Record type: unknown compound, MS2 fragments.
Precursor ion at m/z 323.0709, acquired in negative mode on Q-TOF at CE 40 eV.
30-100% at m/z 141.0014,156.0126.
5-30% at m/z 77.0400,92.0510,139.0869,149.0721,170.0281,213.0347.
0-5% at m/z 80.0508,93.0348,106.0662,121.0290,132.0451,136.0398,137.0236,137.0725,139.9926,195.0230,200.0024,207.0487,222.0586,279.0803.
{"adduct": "[M-H]-", "formula": "C14H16N2O5S", "smiles": "O=C(CNS(=O)(=O)c1ccc(C(=O)O)cc1)NC1C=CCC1"}
